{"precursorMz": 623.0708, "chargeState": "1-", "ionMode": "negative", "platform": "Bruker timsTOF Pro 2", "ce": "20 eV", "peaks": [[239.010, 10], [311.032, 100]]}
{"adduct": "[2M-H]-", "neutral_mass": "312.0392", "formula": "C10H11F3N2O4S"}
